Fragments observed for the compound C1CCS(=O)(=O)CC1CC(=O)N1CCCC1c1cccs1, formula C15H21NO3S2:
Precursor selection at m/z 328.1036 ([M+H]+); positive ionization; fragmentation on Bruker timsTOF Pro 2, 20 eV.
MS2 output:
70.0659 (60, C4H8N+), 137.0425 (51, C8H9S+), 147.0477 (7, C6H11O2S+), 154.0689 (14, C8H12NS+), 175.0429 (73, C7H11O3S+), 192.0695 (3, C7H14NO3S+), 244.1009 (100, C11H18NO3S+), 328.1044 (78, C15H22NO3S2+)
CCS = 169.2
